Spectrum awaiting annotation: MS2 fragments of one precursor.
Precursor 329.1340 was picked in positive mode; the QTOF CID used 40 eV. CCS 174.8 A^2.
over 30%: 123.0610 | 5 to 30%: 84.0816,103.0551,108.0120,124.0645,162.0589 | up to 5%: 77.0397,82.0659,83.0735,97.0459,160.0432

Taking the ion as [M+H]+, the neutral mass is 329.1340 - 1.0073 = 328.1267 Da.
Of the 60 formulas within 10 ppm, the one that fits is C15H21FN2O3S (+3.1 ppm, RDBE 6).
Fragment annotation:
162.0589 C6H12NO2S+, loss of C9H10FNO
123.0610 C8H8F+, loss of C7H14N2O3S
108.0120 C2H6NO2S+, loss of C13H16FNO
84.0816 C5H10N+, loss of C10H12FNO3S; tetrahydropyridinium (piperidine type)
The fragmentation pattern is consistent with Cc1ccc(CNC(=O)C2CCN(S(C)(=O)=O)CC2)cc1F, formula C15H21FN2O3S.
